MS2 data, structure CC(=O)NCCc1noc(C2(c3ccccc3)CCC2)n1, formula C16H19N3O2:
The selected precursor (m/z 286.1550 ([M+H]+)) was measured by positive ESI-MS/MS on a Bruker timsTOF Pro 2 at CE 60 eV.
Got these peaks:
    MZ:91.055 | intensity:100 | label:C7H7+
    MZ:103.055 | intensity:97 | label:C8H7+
    MZ:131.086 | intensity:24 | label:C10H11+
    MZ:116.063 | intensity:19 | label:C9H8+
    MZ:77.040 | intensity:19 | label:C6H5+
    MZ:115.055 | intensity:13 | label:C9H7+
    MZ:129.071 | intensity:12 | label:C10H9+
    MZ:128.063 | intensity:7
    MZ:86.072 | intensity:3 | label:C3H8N3+
    MZ:127.055 | intensity:3
CCS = 164.5
